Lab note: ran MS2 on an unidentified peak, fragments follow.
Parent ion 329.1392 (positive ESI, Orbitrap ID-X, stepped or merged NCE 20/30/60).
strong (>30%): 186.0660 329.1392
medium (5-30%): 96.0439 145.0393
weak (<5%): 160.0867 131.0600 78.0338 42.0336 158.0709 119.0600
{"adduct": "[M+H]+", "fragments": "186.0660 C10H8N3O+; 160.0867 C9H10N3+", "formula": "C20H16N4O", "groups": "amide, benzene ring, pyridine, pyrazole", "smiles": "c12ccccc1ccc(NC(=O)c1cnn(-c3ccccn3)c1C)c2"}
